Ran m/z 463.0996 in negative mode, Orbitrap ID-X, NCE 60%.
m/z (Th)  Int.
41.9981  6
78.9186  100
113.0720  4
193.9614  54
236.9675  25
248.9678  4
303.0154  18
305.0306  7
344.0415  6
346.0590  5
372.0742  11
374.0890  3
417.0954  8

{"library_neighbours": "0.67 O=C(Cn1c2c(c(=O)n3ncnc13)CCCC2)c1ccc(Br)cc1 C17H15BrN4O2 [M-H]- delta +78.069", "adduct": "[M+HCOO]-", "formula": "C19H23BrN4O2", "smiles": "NC(=O)C1CCCN1C1CCN(C(=O)c2cc3c(Br)cccc3[nH]2)CC1", "name": "1-[1-(4-bromo-1H-indole-2-carbonyl)piperidin-4-yl]pyrrolidine-2-carboxamide"}
